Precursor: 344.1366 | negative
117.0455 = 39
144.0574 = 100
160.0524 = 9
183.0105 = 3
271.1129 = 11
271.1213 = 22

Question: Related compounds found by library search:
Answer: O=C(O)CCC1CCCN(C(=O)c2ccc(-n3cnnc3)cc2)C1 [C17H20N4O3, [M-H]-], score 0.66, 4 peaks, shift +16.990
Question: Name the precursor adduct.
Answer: [M+HCOO]-
Question: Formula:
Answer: C15H17N5O2
Question: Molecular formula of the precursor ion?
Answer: C16H18N5O4-
Question: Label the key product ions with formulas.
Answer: 271.1213 C14H15N4O2-, 144.0574 C8H6N3-
Question: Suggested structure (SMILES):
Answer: NC(=O)C1CCCN(C(=O)c2ccc(-n3cnnc3)cc2)C1
Question: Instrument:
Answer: Bruker timsTOF Pro 2
Question: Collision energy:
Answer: 60 eV
Question: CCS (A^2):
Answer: 180.3
